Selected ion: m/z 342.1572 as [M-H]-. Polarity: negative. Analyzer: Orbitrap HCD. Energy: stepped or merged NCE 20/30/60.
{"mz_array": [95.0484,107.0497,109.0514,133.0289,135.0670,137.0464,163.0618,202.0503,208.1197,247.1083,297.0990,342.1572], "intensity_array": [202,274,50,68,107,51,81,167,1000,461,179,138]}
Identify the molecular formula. C17H21N5O3. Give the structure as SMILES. n1nc2n(c1C)CC(C(=O)N(C)C)N(C(=O)Cc1cccc(O)c1)C2.
